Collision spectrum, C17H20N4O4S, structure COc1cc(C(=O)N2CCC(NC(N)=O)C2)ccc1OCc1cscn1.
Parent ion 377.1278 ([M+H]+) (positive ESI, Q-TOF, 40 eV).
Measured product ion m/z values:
70.996;2 98.007;100(C4H4NS+) 149.029;3 151.040;36(C8H7O3+) 163.039;3(C9H7O3+) 177.025;3 188.018;3(C10H6NOS+) 192.050;4 205.020;16 220.043;5(C11H10NO2S+) 233.015;19 248.038;46(C12H10NO3S+)
CCS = 192.9
